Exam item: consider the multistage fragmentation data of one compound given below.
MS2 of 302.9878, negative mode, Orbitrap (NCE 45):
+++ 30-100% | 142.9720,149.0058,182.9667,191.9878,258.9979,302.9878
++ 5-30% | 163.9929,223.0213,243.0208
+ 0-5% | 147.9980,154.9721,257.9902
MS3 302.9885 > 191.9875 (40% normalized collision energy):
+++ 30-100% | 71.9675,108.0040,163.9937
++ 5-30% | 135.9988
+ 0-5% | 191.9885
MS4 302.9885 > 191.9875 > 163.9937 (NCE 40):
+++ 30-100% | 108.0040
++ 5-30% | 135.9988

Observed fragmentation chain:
C15H8ClO3S- -(C6H4Cl)-> C9H4O3S- -(CO)-> C8H4O2S-
Q: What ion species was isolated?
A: [M-H]-
Q: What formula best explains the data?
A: C15H9ClO3S
Q: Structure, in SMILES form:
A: O=c1oc2ccccc2c(O)c1Sc1ccc(Cl)cc1
